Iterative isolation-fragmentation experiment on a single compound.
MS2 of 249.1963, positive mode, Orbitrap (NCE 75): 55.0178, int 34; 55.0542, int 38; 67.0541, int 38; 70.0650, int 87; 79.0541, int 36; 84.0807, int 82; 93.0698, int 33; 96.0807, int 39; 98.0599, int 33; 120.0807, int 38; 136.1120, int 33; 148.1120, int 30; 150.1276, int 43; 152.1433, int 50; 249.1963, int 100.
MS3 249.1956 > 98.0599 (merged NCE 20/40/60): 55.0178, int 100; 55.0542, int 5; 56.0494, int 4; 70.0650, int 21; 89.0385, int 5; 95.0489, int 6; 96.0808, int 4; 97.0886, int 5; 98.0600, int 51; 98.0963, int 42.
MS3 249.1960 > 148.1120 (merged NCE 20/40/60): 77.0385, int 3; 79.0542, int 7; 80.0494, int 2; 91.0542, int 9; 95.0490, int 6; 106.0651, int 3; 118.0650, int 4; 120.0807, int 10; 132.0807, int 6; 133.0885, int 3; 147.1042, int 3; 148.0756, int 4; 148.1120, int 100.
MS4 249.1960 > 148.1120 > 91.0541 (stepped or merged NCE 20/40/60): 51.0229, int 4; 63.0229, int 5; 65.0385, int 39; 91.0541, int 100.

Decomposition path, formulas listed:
C15H25N2O+ -(C10H17N)-> C5H8NO+
C15H25N2O+ -(C5H11NO)-> C10H14N+ -(C3H7N)-> C7H7+
Question: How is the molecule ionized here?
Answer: [M+H]+
Question: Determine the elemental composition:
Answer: C15H24N2O
Question: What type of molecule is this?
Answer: Matrine alkaloids
Question: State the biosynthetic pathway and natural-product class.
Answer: Alkaloids / Lysine alkaloids
Question: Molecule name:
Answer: Sophoridine
Question: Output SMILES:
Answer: O=C1CCCC2C3CCCN4CCCC(CN12)C34
